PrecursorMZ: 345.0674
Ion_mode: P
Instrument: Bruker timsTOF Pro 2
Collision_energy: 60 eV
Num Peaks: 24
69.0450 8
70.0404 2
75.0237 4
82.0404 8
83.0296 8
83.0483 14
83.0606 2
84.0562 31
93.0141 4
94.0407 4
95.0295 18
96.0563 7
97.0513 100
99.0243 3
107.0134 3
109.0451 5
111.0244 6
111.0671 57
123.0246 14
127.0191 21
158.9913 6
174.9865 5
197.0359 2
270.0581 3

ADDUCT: [M+H]+
FORMULA: C12H13FN4O5S
SMILES: Cn1nncc1CNS(=O)(=O)c1ccc(OCC(=O)O)c(F)c1
NAME: 2-(2-fluoro-4-{[(1-methyl-1H-1,2,3-triazol-5-yl)methyl]sulfamoyl}phenoxy)acetic acid
